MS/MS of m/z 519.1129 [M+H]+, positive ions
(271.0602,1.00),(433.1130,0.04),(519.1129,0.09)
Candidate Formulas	C18H26ClF6O6P (-0.7 ppm), C24H22O13 (-0.8 ppm), C17H25ClF6N2O5S (-4.0 ppm); 314 CHNOPSFCl formulas within 5 ppm
Formula	C24H22O13
Fragments	433.1130 C21H21O10+; 271.0602 C15H11O5+
Np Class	Shikimates and Phenylpropanoids; Flavonoids; Flavones
Smiles	O=C(O)CC(=O)OCC1OC(Oc2cc(O)c3c(=O)cc(-c4ccc(O)cc4)oc3c2)C(O)C(O)C1O
Name	6''-Malonylcosmosiin
Instrument	Orbitrap ID-X
Collision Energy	NCE 20%
